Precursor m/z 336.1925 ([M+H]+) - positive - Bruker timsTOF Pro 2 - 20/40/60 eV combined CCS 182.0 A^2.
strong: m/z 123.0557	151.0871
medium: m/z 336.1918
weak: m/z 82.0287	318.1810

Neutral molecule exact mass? 335.1845. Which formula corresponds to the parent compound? C17H25N3O4. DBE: 7. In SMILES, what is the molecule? CCn1nc(C)c(C(=O)NCC2CCC3(CC(C(=O)O)C3)O2)c1C.
